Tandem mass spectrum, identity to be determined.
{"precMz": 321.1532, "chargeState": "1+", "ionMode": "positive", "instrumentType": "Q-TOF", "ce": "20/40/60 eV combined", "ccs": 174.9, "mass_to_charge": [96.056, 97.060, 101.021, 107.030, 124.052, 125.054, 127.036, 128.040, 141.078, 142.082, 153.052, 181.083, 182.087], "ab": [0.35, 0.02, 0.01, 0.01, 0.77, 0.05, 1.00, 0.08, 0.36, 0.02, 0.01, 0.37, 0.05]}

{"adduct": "[M+H]+", "formula": "C16H18F2N4O", "smiles": "[nH]1cnnc1CCC(=O)NC1(c2ccc(F)cc2F)CCCC1"}
